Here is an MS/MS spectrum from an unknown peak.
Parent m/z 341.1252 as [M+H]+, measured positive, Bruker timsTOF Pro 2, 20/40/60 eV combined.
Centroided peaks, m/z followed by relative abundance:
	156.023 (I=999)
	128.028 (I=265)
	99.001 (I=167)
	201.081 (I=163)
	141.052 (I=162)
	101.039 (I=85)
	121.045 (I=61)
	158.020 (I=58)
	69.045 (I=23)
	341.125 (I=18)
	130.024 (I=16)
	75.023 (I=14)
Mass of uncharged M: 340.1169
Which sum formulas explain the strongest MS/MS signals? 201.081 C7H13N4OS+, 156.023 C5H6N3OS+, 141.052 C8H7F2+, 101.039 C8H5+, 99.001 C3H3N2S+
What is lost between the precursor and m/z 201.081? C8H6F2
Anyone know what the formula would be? C15H18F2N4OS
In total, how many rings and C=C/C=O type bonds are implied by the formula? 8
Putative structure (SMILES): Cc1nnc(SC(C)c2ccc(F)cc2F)n1CC(=O)N(C)C
Name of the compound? 2-(3-{[1-(2,4-difluorophenyl)ethyl]sulfanyl}-5-methyl-4H-1,2,4-triazol-4-yl)-N,N-dimethylacetamide
